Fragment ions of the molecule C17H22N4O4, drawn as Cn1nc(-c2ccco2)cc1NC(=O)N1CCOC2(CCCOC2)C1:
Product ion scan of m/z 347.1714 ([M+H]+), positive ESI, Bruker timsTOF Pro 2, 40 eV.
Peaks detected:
- 119.0614 | 55 "C7H7N2+"
- 121.0405 | 27 "C6H5N2O+"
- 135.0564 | 21 "C7H7N2O+"
- 162.0674 | 323 "C8H8N3O+"
- 190.0621 | 1000 "C9H8N3O2+"
CCS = 181.3
